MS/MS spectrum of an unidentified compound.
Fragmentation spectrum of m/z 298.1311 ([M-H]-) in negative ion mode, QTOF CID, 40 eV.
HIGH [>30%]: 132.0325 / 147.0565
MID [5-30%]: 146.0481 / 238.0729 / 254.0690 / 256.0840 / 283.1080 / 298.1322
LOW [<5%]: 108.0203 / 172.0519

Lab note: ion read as [M-H]-, so M = 298.1311 + 1.0073 = 299.1384 Da.
Candidates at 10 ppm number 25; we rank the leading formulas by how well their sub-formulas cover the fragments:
C15H17N5O2 +0.5 ppm, 100%
C10H18ClN9 +3.4 ppm, 96%
C13H22N3O3P -5.0 ppm, 90%
C14H22ClN3O2 -5.6 ppm, 90%
Note: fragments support C15H17N5O2 best. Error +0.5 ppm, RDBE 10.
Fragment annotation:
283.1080 C14H13N5O2-, loss of a methyl radical (CH3)
256.0840 C12H10N5O2-, loss of propene (C3H6)
254.0690 C12H8N5O2-, loss of C3H8
238.0729 C12H8N5O-, loss of C3H8O
147.0565 C8H7N2O-, loss of C7H9N3O
Substructures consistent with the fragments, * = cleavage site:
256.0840 *n1ccc(NC(=O)c2ccc3[nH]c(=O)n(C)c3c2)n1
254.0690 *n1ccc(NC(=O)c2ccc3[nH]c(=O)n(C)c3c2)n1
147.0565 *c1ccc2[nH]c(=O)n(C)c2c1
Identified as c1c(C(=O)Nc2ccn(C(C)C)n2)ccc2[nH]c(=O)n(C)c12 (molecular formula C15H17N5O2).
